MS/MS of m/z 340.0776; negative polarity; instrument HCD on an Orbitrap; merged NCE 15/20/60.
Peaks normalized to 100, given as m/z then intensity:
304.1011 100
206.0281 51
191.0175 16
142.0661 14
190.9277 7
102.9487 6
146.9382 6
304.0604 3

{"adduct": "[M+Cl]-", "neutral_mass": "305.1086", "precursor_ion": "C16H19ClNO3S-", "fragments": "304.1011 C16H18NO3S-, 206.0281 C10H8NO2S-, 191.0175 C10H7O2S-", "formula": "C16H19NO3S", "rdbe": "8", "groups": "alcohol; sulfonamide; benzene ring", "smiles": "O=S(=O)(NCC1(O)CCCC1)c1ccc2ccccc2c1"}
